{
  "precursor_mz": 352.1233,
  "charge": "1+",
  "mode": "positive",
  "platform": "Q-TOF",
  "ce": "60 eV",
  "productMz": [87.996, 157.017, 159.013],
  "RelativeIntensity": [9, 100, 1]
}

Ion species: [M+H]+
Neutral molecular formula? C17H19ClFN3O2
Translate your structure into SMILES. Cc1c(Cl)c(C(=O)N2CC(c3ccccc3)C(F)(CO)C2)nn1C
